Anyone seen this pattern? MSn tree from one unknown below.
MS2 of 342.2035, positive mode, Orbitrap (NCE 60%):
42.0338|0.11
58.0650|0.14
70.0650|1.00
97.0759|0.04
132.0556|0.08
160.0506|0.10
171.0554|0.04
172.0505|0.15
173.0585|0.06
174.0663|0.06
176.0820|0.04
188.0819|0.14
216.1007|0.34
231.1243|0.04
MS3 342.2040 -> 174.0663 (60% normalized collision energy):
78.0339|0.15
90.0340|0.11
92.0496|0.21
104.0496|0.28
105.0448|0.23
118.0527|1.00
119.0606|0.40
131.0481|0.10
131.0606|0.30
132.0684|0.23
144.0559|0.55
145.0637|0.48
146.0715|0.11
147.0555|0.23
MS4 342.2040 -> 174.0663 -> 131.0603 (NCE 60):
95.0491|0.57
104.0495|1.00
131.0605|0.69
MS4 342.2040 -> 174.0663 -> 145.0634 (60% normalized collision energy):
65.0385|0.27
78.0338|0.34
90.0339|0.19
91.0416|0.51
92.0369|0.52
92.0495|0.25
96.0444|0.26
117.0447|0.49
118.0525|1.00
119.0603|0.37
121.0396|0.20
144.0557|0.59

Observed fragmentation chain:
C17H24N7O+ -(C8H16N4)-> C9H8N3O+ -(CHNO)-> C8H7N2+
C17H24N7O+ -(C8H16N4)-> C9H8N3O+ -(CHO)-> C8H7N3+
{"adduct": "[M+H]+", "formula": "C17H23N7O", "smiles": "CC(C)c1n[nH]c(CN2CCN(c3cccc4[nH]c(=O)[nH]c34)CC2)n1"}
